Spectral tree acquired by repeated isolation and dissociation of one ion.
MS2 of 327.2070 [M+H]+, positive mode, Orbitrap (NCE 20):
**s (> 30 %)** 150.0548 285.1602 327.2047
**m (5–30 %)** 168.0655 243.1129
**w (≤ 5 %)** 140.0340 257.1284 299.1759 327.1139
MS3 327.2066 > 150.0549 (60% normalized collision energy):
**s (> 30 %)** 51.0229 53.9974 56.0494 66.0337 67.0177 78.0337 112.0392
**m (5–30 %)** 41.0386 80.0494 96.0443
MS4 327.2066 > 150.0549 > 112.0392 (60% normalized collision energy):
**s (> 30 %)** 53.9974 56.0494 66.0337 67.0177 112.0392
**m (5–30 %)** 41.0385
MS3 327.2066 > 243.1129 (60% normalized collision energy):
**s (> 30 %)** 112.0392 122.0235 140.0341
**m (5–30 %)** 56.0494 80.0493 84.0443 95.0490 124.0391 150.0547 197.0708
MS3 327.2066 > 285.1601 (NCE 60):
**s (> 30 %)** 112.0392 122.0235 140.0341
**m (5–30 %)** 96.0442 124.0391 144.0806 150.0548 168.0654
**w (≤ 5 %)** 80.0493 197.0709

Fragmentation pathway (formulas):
C20H27N2O2+ -(C12H19N)-> C8H8NO2+ -(C3H2)-> C5H6NO2+
C20H27N2O2+ -(C6H12)-> C14H15N2O2+
C20H27N2O2+ -(C3H6)-> C17H21N2O2+
FORMULA	C20H26N2O2
SMILES	CCOc1ncccc1C(=O)Nc1c(C(C)C)cccc1C(C)C
